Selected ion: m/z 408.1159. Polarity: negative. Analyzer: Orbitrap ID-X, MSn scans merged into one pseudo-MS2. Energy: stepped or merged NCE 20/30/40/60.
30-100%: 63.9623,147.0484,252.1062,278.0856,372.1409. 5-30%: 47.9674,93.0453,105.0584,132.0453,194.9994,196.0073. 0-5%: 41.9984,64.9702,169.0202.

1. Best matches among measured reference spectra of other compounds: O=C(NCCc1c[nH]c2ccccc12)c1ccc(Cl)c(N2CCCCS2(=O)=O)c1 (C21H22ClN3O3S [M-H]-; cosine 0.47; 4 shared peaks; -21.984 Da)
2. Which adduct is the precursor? [M+Cl]-
3. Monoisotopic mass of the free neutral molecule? 373.1460
4. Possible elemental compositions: C14H26F3N3OS2 (-1.2 ppm), C19H23N3O3S (+1.3 ppm), C11H27N5O5S2 (+3.0 ppm), C14H24ClN7OS (+3.6 ppm), C13H25F2N3O5S (-4.8 ppm); 44 CHNOPSFCl formulas within 5 ppm
5. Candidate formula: C19H23N3O3S
6. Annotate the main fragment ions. 252.1062 C13H18NO2S-, 147.0484 C6H11O2S-, 63.9623 O2S-
7. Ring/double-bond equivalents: 10
8. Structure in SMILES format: O=C(Nc1cccnc1)Nc1cccc(CS(=O)(=O)C2CCCCC2)c1
